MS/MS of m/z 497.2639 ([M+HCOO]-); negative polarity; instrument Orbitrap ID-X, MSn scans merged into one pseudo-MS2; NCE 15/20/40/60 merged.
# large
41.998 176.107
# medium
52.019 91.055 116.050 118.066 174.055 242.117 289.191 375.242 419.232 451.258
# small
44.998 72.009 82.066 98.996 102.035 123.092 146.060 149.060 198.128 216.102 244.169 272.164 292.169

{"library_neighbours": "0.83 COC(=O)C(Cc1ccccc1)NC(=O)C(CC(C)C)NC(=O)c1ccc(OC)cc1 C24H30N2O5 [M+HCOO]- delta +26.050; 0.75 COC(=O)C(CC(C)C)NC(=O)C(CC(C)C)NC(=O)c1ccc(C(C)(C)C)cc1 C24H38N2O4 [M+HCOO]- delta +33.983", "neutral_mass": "452.2675", "formula": "C27H36N2O4", "smiles": "COC(=O)C(Cc1ccccc1)NC(=O)C(CC(C)C)NC(=O)c1ccc(C(C)(C)C)cc1"}
